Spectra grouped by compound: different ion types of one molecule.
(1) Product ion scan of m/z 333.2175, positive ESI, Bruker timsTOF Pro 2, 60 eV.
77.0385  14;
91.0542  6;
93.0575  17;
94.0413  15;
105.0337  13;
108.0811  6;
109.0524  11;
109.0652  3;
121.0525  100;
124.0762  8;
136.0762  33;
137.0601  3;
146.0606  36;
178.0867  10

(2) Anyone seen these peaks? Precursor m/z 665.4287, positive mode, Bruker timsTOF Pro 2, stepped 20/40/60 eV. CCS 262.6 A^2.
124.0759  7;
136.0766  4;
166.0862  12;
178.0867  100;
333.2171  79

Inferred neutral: 332.2102 from 333.2175 as [M+H]+, 332.2107 from 665.4287 as [2M+H]+
Formula: C19H28N2O3
Fragments: from the [M+H]+ precursor, 146.0606 C9H8NO+; 136.0762 C8H10NO+; 121.0525 C7H7NO+; 94.0413 C6H6O+; 93.0575 C6H7N+
Smiles: COc1ccc(CNC(=O)CC2CCCCCC2)cc1NC(C)=O
